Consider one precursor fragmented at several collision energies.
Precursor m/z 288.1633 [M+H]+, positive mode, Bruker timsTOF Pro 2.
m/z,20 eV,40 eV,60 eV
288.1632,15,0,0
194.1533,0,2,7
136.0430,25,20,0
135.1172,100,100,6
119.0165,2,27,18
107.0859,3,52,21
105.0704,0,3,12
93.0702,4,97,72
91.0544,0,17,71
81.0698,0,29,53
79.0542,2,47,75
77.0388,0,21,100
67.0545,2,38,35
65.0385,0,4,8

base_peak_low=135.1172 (C10H15+); base_peak_high=77.0388 (C6H5+)
Composition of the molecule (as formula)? C14H25NO3S. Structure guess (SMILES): O=C(CCCC1CCCCC1)NCC1CS(=O)(=O)C1.
